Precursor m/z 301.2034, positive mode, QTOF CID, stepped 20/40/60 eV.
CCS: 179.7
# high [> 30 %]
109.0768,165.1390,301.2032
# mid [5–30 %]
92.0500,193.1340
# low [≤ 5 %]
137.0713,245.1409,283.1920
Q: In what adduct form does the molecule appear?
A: [M+H]+
Q: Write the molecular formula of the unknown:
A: C17H24N4O
Q: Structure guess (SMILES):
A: Cc1nn(CC(C)C)c(C)c1CC(=O)NCc1ccccn1
Q: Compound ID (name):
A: 2-[3,5-dimethyl-1-(2-methylpropyl)-1H-pyrazol-4-yl]-N-[(pyridin-2-yl)methyl]acetamide
